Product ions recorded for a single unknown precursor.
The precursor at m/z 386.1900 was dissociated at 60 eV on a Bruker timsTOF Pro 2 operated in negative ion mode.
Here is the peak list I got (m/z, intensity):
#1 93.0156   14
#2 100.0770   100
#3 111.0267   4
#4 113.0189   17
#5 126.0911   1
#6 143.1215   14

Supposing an [M+HCOO]- ion, M works out to 386.1900 - 44.9982 = 341.1918 Da.
Accurate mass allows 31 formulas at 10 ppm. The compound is C17H25F2N3O2 (+0.9 ppm, 6 rings plus double bonds).
My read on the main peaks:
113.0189 C6H3F2-, loss of C12H23N3O4
100.0770 C5H10NO-, loss of C13H16F2N2O3
Substructure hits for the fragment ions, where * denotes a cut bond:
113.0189 *c1cc(F)ccc1F
100.0770 *CC(=O)NC(C)C
The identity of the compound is CCC(NC(=O)NC(C)CC(=O)NC(C)C)c1cc(F)ccc1F, formula C17H25F2N3O2.
